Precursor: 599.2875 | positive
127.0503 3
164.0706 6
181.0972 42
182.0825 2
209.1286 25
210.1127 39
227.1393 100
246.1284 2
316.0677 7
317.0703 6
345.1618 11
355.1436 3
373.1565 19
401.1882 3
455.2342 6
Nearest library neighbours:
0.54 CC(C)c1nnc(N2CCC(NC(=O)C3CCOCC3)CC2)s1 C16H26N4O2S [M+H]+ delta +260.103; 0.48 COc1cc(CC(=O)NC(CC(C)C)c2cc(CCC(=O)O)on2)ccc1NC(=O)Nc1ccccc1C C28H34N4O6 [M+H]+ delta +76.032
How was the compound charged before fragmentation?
[M+H]+
Formulas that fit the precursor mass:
C31H39FN4O7 (-0.1 ppm), C34H44ClFN2O2S (+1.0 ppm), C23H44ClFN8O5S (-4.3 ppm); 256 CHNOPSFCl formulas within 5 ppm
Top-ranked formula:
C31H39FN4O7
Compound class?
Carboxylic acids and derivatives / Carboxylic acid derivatives
Assigned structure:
CCOC(=O)C=CC(CC1CCNC1=O)NC(=O)C(CC(=O)C(NC(=O)c1cc(C)on1)C(C)C)Cc1ccc(F)cc1
Name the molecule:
Rupintrivir
MS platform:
Orbitrap ID-X
Energy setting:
NCE 20
